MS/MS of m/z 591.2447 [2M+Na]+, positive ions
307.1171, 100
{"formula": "C15H16N4O2", "fragments": "307.1171 C15H16N4NaO2+", "instrument": "Bruker timsTOF Pro 2", "collision_energy": "20 eV", "ccs": "258.4"}
